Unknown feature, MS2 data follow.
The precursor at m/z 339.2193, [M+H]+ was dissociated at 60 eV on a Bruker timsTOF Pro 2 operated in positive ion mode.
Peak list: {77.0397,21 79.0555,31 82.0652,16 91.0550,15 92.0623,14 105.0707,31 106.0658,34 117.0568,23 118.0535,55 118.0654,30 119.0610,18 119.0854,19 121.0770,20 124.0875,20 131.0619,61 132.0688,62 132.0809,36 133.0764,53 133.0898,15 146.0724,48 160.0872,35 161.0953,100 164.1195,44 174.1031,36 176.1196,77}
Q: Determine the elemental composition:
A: C20H26N4O
Q: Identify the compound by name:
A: 1-{2-[6-(dimethylamino)pyridazin-3-yl]pyrrolidin-1-yl}-3-(2-methylphenyl)propan-1-one
Q: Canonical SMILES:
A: Cc1ccccc1CCC(=O)N1CCCC1c1ccc(N(C)C)nn1
